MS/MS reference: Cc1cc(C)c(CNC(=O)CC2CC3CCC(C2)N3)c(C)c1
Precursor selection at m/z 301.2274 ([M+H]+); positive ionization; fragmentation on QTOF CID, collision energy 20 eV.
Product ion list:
MZ=152.108; relInt=100; ann=C9H14NO+
MZ=301.228; relInt=97; ann=C19H29N2O+
MZ=133.102; relInt=34; ann=C10H13+
MZ=284.202; relInt=8; ann=C19H26NO+
MZ=164.108; relInt=3; ann=C10H14NO+
